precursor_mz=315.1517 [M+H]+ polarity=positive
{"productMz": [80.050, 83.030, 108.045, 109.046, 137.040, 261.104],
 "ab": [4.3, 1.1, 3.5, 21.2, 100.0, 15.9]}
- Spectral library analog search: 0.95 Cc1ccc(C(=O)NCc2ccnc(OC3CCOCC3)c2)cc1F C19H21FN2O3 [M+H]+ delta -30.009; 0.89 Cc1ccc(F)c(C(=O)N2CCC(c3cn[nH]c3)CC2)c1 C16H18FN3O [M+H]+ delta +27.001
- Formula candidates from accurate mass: C18H19FN2O2 (+4.4 ppm), C13H25F2O4P (-4.5 ppm), C13H20ClFN6 (+7.1 ppm); 39 CHNOPSFCl formulas within 10 ppm
- Which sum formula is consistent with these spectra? C18H19FN2O2
- Detected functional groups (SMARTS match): amide, benzene ring, pyridine, aryl fluoride
- Top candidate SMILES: Cc1ccc(F)cc1C(=O)NCc1ccnc(OCC2CC2)c1
- Which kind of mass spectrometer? Bruker timsTOF Pro 2
- Collision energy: 40 eV
